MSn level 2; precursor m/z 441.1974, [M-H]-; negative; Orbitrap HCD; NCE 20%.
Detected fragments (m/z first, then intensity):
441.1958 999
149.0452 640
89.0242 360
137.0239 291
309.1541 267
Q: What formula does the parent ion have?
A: C18H33O12-
Q: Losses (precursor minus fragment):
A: C5H8O4 (an anhydropentose) to 309.1541
Q: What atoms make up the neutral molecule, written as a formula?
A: C18H34O12
Q: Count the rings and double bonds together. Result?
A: 2
Q: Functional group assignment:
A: alcohol; glycoside
Q: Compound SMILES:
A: CC(C)C(O)(CO)CCOC1OC(COC2OCC(O)(CO)C2O)C(O)C(O)C1O
